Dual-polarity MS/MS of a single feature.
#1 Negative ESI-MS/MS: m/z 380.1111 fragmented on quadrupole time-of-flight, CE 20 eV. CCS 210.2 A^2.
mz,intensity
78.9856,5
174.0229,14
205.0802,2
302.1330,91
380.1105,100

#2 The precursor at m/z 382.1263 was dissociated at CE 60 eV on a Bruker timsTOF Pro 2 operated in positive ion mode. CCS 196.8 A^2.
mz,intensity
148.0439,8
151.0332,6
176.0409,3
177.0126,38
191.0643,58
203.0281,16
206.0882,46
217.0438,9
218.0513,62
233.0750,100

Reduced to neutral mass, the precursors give 381.1184 from 380.1111 as [M-H]-, 381.1190 from 382.1263 as [M+H]+.
Elemental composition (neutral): C17H23N3O3S2
Assigned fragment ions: from the [M+H]+ precursor, 233.0750 C12H13N2OS+, 218.0513 C11H10N2OS+, 206.0882 C11H14N2S+, 191.0643 C10H11N2S+, 177.0126 C8H5N2OS+
Predicted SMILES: N(C(=O)C1CCCN1S(C)(=O)=O)c1ccc2nc(C(C)(C)C)sc2c1
Substance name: N-(2-tert-butyl-1,3-benzothiazol-6-yl)-1-methanesulfonylpyrrolidine-2-carboxamide
